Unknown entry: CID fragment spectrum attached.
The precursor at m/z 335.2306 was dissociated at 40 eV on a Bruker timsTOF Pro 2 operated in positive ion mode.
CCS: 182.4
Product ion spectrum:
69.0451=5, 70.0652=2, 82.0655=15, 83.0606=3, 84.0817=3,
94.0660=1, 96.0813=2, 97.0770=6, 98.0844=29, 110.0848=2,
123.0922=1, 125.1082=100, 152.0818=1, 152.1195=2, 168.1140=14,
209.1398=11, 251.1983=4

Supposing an [M+H]+ ion, M works out to 335.2306 - 1.0073 = 334.2233 Da.
The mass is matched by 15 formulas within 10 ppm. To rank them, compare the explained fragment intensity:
C17H29F3N2O +0.4 ppm, 100%
C15H26N8O +1.1 ppm, 100%
C19H30N2O3 -6.9 ppm, 100%
C15H31FN4OS +9.2 ppm, 94%
Tied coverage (C15H26N8O / C19H30N2O3). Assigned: C15H26N8O | +1.1 ppm | RDBE 7
Explained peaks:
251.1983 C12H23N6+, loss of C3H4N2O
209.1398 C10H17N4O+, loss of C5H10N4
168.1140 C8H14N3O+, loss of C7H13N5
125.1082 C7H13N2+, loss of C8H14N6O
98.0844 C5H10N2+, loss of C10H17N6O
97.0770 C5H9N2+, loss of C10H18N6O
82.0655 C5H8N+, loss of C10H19N7O
69.0451 C3H5N2+, loss of C12H22N6O
Which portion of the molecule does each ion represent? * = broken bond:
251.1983 *C(C)N1CCN(Cc2nnnn2CCCC)CC1
209.1398 *CN1CCN(C(C)c2nc(C)no2)CC1
125.1082 *CN1CCN(C(*)C)CC1
98.0844 *CN1CCN(*)CC1
ID: CCCCn1nnnc1CN1CCN(C(C)c2nc(C)no2)CC1  FORMULA: C15H26N8O
